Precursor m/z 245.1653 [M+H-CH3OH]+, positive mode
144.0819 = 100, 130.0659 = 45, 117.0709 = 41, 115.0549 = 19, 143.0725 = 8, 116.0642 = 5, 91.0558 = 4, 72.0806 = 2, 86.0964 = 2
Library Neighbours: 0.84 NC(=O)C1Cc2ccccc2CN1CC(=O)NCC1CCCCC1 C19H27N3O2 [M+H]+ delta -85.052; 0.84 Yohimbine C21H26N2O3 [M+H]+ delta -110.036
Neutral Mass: 276.1838
Candidate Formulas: C9H24N8S (-0.8 ppm), C16H24N2O2 (+1.7 ppm), C14H29O3P (-4.3 ppm), C11H25ClN6 (+4.8 ppm), C9H21FN8O (+7.3 ppm); 7 CHNOPSFCl formulas within 10 ppm
Formula: C16H24N2O2
Fragments: 144.0819 C10H10N+, 143.0725 C10H9N+, 130.0659 C9H8N+, 117.0709 C9H9+, 115.0549 C9H7+
Diagnostic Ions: 91.0558 = benzyl/tropylium
Groups: amide; methoxy; aniline nitrogen; benzene ring
Smiles: CCN(CC)C(=O)CN1CC(OC)Cc2ccccc21
Instrument: Bruker timsTOF Pro 2
Collision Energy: 40 eV
Ccs: 155.2
